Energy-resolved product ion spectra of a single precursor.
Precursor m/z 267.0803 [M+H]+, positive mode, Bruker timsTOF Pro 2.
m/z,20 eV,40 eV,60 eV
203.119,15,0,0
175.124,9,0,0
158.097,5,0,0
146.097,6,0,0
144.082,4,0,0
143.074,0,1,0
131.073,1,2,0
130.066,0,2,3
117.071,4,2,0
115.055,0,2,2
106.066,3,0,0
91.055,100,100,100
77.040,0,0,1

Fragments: 91.055 C7H7+
Formula: C12H14N2O3S
Smiles: Cc1noc(NS(=O)(=O)Cc2ccccc2)c1C
